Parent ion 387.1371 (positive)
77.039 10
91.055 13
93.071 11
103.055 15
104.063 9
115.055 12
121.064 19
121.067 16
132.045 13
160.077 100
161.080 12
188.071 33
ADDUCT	[M+H]+
FORMULA	C20H22N2O4S
PRECURSOR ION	C20H23N2O4S+
FRAGMENTS	188.071 C11H10NO2+, 160.077 C10H10NO+, 132.045 C8H6NO+, 115.055 C9H7+, 104.063 C8H8+, 103.055 C8H7+, 91.055 C7H7+, 77.039 C6H5+
DIAGNOSTIC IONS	91.055 = benzyl/tropylium, 77.039 = phenyl
SMILES	CC(NC(=O)c1cccc(N2CCCC2=O)c1)c1ccc(S(C)(=O)=O)cc1
NAME	N-[1-(4-methanesulfonylphenyl)ethyl]-3-(2-oxopyrrolidin-1-yl)benzamide
INSTRUMENT	Bruker timsTOF Pro 2
COLLISION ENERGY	60 eV
CCS	183.8
